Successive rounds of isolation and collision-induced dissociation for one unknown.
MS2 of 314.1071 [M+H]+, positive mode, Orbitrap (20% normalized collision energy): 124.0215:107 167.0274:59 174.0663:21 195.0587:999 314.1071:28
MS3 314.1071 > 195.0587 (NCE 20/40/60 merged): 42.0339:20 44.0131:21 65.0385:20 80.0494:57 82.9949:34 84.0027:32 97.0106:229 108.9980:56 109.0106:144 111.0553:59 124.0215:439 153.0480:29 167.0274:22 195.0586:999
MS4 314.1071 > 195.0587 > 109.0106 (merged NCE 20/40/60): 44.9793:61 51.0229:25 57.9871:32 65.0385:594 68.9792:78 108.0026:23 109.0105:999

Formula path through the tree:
C15H16N5OS+ -(C6H5N3)-> C9H11N2OS+ -(C3H6N2O)-> C6H5S+
formula	C15H15N5OS
smiles	CC(=NNC(=O)CCn1nnc2ccccc21)c1cccs1
